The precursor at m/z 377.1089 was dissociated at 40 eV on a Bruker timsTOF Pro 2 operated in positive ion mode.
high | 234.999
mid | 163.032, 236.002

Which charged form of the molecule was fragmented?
[M+H]+
What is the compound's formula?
C19H21ClN2O2S
Main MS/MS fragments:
234.999 C12H8ClOS+
Structure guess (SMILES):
CC(=O)NC1CCCN(C(=O)c2cc(C)c(-c3cccc(Cl)c3)s2)C1
